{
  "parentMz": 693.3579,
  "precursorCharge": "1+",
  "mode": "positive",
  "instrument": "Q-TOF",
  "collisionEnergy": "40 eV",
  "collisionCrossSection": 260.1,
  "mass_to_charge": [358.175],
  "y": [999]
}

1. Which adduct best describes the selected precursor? [2M+Na]+
2. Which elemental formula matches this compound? C17H25N3O4
3. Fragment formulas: 358.175 C17H25N3NaO4+
